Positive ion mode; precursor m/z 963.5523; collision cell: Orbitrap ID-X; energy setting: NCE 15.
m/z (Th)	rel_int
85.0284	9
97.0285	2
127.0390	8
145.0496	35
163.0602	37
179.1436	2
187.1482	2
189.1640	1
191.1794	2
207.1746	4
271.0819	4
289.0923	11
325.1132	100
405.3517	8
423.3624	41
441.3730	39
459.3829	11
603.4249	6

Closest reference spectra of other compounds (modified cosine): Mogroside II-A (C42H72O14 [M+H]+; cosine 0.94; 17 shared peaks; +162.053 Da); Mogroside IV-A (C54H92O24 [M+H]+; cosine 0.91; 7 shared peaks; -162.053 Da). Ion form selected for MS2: [M+H]+. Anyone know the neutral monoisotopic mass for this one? 962.5450. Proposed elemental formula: C48H82O19. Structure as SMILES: CC(CCC(OC1OC(COC2OC(CO)C(O)C(O)C2O)C(O)C(O)C1OC1OC(CO)C(O)C(O)C1O)C(C)(C)O)C1CCC2(C)C3CC=C4C(CCC(O)C4(C)C)C3(C)C(O)CC12C. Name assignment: Mogroside III A1.
